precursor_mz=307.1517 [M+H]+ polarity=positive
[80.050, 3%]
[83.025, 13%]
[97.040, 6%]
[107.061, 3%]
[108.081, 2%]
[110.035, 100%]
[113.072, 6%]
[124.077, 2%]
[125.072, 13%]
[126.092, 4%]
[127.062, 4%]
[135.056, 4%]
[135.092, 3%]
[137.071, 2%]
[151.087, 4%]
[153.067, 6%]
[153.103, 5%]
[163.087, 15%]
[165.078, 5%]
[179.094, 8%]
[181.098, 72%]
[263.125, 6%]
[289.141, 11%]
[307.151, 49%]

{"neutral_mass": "306.1440", "formula": "C13H18N6O3", "fragments": "181.098 C9H13N2O2+, 163.087 C9H11N2O+, 110.035 C4H4N3O+", "smiles": "CCn1cc(OC2COCC2NC(=O)c2cnn(C)n2)cn1", "instrument": "Bruker timsTOF Pro 2", "collision_energy": "stepped 20/40/60 eV", "ccs": "172.0"}
